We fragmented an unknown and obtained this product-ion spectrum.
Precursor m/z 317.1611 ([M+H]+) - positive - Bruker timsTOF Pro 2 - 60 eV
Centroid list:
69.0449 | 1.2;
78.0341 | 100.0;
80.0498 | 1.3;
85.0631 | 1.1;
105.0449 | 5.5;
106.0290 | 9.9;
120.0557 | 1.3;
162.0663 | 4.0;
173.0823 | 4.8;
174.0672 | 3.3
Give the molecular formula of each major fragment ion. 174.0672 C9H8N3O+, 173.0823 C9H9N4+, 162.0663 C8H8N3O+, 78.0341 C5H4N+. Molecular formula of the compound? C16H20N4O3. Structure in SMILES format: O=C(COC1CCCC1)NCCc1noc(-c2ccccn2)n1.
